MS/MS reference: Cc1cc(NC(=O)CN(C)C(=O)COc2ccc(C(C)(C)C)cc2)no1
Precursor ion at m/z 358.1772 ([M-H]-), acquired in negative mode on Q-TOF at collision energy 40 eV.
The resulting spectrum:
168.0781 : 0.33 | 162.1275 : 0.04 | 153.0558 : 0.06 | 149.0976 : 1.00 | 134.0746 : 0.03 | 133.0661 : 0.03 | 112.0525 : 0.09 | 97.0413 : 0.35
